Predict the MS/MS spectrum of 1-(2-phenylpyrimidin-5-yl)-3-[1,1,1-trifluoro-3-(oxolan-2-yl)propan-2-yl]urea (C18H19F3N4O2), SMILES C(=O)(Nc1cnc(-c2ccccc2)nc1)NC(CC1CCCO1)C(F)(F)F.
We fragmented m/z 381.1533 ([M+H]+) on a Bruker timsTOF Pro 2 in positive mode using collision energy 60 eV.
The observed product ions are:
| m/z | rel. int. | ion |
|---|---|---|
| 104.0499 | 5 |  |
| 116.0498 | 6 |  |
| 120.0198 | 6 |  |
| 143.0606 | 6 |  |
| 145.0764 | 11 |  |
| 171.0568 | 8 |  |
| 172.0874 | 8 | C10H10N3+ |
| 198.0668 | 100 |  |
